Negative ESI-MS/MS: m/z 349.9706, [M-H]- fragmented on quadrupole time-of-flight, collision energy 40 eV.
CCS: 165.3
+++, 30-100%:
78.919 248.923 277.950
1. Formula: C11H14BrNO5S
2. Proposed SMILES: COc1cc(Br)cc(S(=O)(=O)N(C)C(C)C(=O)O)c1
